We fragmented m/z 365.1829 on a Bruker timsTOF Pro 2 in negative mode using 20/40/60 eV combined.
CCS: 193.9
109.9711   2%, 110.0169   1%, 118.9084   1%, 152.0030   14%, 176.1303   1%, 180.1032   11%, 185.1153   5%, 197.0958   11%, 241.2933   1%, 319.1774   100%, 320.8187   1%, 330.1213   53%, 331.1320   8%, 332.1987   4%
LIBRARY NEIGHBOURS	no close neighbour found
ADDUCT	[M+HCOO]-
NEUTRAL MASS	320.1848
FORMULA	C16H24N4O3
NEUTRAL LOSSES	CH2O2 (formic acid from the adduct) to 319.1774
SMILES	CCOc1cncc(N2CCC(C3OCCC3C(N)=O)CC2)n1
